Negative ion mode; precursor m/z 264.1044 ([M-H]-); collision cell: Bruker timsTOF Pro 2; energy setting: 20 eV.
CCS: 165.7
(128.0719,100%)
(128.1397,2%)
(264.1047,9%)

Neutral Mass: 265.1114
Formula: C14H16FNO3
Precursor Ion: C14H15FNO3-
Fragments: 128.0719 C6H10NO2-
Groups: carboxylic acid, amide, benzene ring, aryl fluoride
Smiles: O=C(Cc1ccc(F)cc1)NC1(C(=O)O)CCCC1
